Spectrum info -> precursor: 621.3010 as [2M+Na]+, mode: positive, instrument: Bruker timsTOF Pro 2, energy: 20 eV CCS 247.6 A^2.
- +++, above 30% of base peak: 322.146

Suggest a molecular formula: C15H25NO3S
The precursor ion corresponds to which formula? C30H50N2NaO6S2+
Write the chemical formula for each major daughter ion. 322.146 C15H25NNaO3S+
